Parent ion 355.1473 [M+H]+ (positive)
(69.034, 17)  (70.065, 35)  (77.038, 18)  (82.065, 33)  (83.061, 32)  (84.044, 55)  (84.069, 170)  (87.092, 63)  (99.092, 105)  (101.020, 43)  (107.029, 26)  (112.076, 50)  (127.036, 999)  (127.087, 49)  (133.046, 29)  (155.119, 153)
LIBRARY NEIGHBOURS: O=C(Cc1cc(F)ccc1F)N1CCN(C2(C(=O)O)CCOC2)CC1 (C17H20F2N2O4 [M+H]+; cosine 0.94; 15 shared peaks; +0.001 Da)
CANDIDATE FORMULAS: C9H22ClF3N6O3 (+1.8 ppm), C17H20F2N2O4 (+2.6 ppm), C11H22F4N2O6 (-3.9 ppm); 75 CHNOPSFCl formulas within 10 ppm
FORMULA: C17H20F2N2O4
SMILES: O=C(Cc1cccc(F)c1F)N1CCN(C2(C(=O)O)CCOC2)CC1
INSTRUMENT: Bruker timsTOF Pro 2
COLLISION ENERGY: 60 eV
CCS: 176.3
